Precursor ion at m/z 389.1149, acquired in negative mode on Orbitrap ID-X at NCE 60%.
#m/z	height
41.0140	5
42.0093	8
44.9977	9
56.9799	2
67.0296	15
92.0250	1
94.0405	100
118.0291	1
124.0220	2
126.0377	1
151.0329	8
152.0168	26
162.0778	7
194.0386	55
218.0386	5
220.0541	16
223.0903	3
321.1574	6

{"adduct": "[M+HCOO]-", "formula": "C14H16N8OS", "smiles": "Cc1sc(-n2cnnn2)c(C(=O)NCCNc2ncccn2)c1C"}
